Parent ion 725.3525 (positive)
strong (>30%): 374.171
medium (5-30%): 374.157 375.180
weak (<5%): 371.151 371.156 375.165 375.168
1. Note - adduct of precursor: [2M+Na]+
2. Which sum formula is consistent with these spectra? C18H21N7O
3. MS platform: Bruker timsTOF Pro 2
4. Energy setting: 20 eV
